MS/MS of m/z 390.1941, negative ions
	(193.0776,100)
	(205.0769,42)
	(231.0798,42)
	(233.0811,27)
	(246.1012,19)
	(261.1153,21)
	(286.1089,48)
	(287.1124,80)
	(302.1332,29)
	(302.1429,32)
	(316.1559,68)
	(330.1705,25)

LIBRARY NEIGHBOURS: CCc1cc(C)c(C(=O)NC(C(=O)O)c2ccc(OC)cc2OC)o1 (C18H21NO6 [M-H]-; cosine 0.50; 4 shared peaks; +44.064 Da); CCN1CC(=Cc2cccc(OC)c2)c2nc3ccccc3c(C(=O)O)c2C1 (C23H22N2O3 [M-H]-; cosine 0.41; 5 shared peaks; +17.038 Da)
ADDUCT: [M-H]-
NEUTRAL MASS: 391.2008
FORMULA: C22H25N5O2
SMILES: c1(C(=O)O)c2c(nc3ccccc13)C(=Cc1cnc(N(C)C)n1C)CN(CC)C2
INSTRUMENT: Bruker timsTOF Pro 2
COLLISION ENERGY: 60 eV
CCS: 234.1
